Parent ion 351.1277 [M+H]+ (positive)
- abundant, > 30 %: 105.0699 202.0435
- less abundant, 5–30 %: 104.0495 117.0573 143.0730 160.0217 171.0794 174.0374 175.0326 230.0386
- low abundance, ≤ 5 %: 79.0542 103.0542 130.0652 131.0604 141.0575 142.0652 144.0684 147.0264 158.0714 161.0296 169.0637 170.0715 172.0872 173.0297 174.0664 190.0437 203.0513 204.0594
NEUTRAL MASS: 350.1201
CANDIDATE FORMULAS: C19H18N4OS (+0.8 ppm), C9H16F2N10OS (+2.0 ppm), C14H13F3N8 (-3.2 ppm), C14H18F4N4S (+4.6 ppm); 45 CHNOPSFCl formulas within 5 ppm
FORMULA: C19H18N4OS
FRAGMENTS: 230.0386 C11H8N3OS+, 202.0435 C10H8N3S+, 174.0374 C10H8NS+, 160.0217 C9H6NS+, 143.0730 C10H9N+, 117.0573 C8H7N+, 105.0699 C8H9+, 104.0495 C7H6N+
SMILES: Cc1ccc(CNC(=O)CSc2ccc(-c3ccncc3)nn2)cc1
INSTRUMENT: Orbitrap ID-X
COLLISION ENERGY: NCE 60%
